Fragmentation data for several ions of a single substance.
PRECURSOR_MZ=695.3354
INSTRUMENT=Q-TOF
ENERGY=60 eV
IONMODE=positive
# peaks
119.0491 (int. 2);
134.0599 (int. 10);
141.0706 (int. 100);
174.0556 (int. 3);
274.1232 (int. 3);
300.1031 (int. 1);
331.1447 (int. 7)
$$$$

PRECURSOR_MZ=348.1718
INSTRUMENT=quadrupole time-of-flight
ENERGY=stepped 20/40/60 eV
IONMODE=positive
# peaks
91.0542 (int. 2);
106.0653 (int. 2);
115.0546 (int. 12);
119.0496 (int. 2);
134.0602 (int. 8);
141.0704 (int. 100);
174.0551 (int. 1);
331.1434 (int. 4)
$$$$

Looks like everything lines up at 347.1641 from 695.3354 as [2M+H]+; 347.1645 from 348.1718 as [M+H]+ neutral.
{"formula": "C21H21N3O2", "fragments": "from the [M+H]+ precursor, 331.1434 C21H19N2O2+, 141.0704 C11H9+, 134.0602 C8H8NO+", "smiles": "CN(Cc1cccc(C(N)=O)c1)C(=O)NCc1ccc2ccccc2c1"}
